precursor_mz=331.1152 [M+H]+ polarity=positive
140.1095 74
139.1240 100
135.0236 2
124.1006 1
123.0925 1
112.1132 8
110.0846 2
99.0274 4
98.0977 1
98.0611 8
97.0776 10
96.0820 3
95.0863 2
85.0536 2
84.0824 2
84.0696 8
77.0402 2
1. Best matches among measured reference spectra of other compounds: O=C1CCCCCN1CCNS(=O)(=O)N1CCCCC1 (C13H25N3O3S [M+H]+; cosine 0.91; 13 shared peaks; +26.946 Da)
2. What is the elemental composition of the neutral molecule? C14H22N2O3S2
3. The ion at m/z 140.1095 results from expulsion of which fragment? C6H9NO2S2
4. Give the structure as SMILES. CCc1ccc(S(=O)(=O)NCCN2CCCCCC2=O)s1
5. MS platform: Bruker timsTOF Pro 2
6. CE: 60 eV
7. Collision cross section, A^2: 175.1
